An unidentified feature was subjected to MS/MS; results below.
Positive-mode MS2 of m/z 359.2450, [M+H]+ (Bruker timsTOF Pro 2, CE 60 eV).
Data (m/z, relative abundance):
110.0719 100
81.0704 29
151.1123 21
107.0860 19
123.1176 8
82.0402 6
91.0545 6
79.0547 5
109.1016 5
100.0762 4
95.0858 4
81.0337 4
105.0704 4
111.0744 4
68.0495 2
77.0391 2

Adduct [M+H]+ -> M = 359.2450 - 1.0073 = 358.2377 Da
There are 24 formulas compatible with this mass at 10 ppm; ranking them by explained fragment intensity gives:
C17H31FN4O3 -0.8 ppm, 98%
C20H30N4O2 +2.4 ppm, 98%
C13H27FN10O +6.7 ppm, 98%
C17H34N4O2S -7.0 ppm, 98%
C16H26N10 +9.9 ppm, 85%
Fragment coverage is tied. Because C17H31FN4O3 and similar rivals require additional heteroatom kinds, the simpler C20H30N4O2 is chosen (+2.4 ppm; RDBE 8).
Main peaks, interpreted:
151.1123 C10H15O+, loss of C10H16N4O
123.1176 C9H15+, loss of C11H16N4O2
110.0719 C5H8N3+, loss of C15H23NO2
107.0860 C8H11+, loss of C12H20N4O2
81.0704 C6H9+, loss of C14H22N4O2
Fragment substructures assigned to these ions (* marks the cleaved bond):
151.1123 *C(=O)C=C1CCC(C)(C)CC1
123.1176 *C=C1CCC(C)(C)CC1
110.0719 *c1nnc2n1CCC2
Answer: C20H30N4O2, n12c(nnc1C1CC(OC)CN1C(=O)C=C1CCC(C)(C)CC1)CCC2
